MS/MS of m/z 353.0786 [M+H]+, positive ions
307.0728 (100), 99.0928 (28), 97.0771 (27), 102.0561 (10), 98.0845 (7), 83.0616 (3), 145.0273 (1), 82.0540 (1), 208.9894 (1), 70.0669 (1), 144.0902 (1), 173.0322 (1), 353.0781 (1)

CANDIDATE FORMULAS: C19H8N6O2 (+1.3 ppm), C12H14F2N2O8 (-1.4 ppm), C13H15F3N2O4S (+2.4 ppm), C11H17F4O6P (+4.1 ppm), C8H22ClN4O5PS (-6.8 ppm); 139 CHNOPSFCl formulas within 10 ppm
FORMULA: C13H15F3N2O4S
FRAGMENTS: 307.0728 C12H14F3N2O2S+; 102.0561 C4H8NO2+; 99.0928 C5H11N2+; 98.0845 C5H10N2+; 97.0771 C5H9N2+
GROUPS: carboxylic acid; tertiary amine; sulfonamide; benzene ring; piperazine; trifluoromethyl
NAME: 2-{4-[4-(trifluoromethyl)benzenesulfonyl]piperazin-1-yl}acetic acid
SMILES: C(C(=O)O)N1CCN(S(=O)(=O)c2ccc(C(F)(F)F)cc2)CC1
INSTRUMENT: Bruker timsTOF Pro 2
COLLISION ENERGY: 40 eV
CCS: 179.3
